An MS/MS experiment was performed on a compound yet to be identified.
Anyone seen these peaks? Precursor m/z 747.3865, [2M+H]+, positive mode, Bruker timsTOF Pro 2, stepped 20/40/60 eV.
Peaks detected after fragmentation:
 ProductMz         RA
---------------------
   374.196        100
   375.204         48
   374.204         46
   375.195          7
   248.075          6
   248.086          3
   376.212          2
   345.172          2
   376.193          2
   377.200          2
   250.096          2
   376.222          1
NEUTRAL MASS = 373.1903
PRECURSOR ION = C44H47N10O2+
FRAGMENTS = 374.196 C22H24N5O+
FORMULA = C22H23N5O
RDBE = 14
GROUPS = amide; tertiary amine; benzene ring; pyridine; piperidine; pyrazole
SMILES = O=C(NC1CN2CCC1CC2)c1cn(-c2ccccc2)nc1-c1cccnc1
